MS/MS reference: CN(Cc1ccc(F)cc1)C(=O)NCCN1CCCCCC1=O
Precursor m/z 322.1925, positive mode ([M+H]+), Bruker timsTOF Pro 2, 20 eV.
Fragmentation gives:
109.0459 10 C7H6F+
139.1240 4 C8H15N2+
140.0878 32 C8H11FN+
140.1079 6 C8H14NO+
165.1032 6
183.1136 100 C9H15N2O2+
322.1934 4 C17H25FN3O2+
CCS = 178.4
